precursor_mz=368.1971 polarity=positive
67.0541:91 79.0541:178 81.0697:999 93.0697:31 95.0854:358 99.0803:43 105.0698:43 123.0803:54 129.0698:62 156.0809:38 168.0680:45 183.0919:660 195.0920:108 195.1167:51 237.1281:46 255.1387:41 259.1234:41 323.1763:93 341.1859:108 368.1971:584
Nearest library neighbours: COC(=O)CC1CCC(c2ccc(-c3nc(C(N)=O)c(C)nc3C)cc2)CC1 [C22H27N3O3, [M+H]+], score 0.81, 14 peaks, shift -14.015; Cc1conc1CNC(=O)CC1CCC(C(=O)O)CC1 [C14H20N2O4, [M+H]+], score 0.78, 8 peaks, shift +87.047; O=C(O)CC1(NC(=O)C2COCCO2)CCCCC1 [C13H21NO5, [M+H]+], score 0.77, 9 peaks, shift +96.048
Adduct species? [M+H]+
Chemical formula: C21H25N3O3
Q: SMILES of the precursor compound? c1(C)nc(C)c(-c2ccc(C3CCC(CC(=O)O)CC3)cc2)nc1C(N)=O
Instrument: Orbitrap ID-X
Energy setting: merged NCE 20/45/60
